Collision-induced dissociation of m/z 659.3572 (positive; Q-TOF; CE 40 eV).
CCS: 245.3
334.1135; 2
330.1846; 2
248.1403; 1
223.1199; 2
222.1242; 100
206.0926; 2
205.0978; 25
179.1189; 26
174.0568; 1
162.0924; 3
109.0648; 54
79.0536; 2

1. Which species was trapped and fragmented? [2M+H]+
2. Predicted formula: C18H23N3O3
3. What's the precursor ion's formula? C36H47N6O6+
4. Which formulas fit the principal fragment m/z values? 222.1242 C11H16N3O2+, 205.0978 C11H13N2O2+, 179.1189 C10H15N2O+, 109.0648 C7H9O+
5. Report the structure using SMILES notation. N(CCc1cccc(C(=O)NC)c1)C(=O)NC(C)c1ccc(C)o1
6. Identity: N-methyl-3-[2-({[1-(5-methylfuran-2-yl)ethyl]carbamoyl}amino)ethyl]benzamide
